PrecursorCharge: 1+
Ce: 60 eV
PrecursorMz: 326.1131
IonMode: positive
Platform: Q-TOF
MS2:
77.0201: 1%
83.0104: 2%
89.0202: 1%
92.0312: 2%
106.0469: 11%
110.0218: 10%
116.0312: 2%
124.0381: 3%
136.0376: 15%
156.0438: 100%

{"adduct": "[M+H]+", "formula": "C12H15F4N3O3", "smiles": "COC1(c2nnc(CN3CC(F)(F)C(F)(F)C3)o2)CCOC1"}
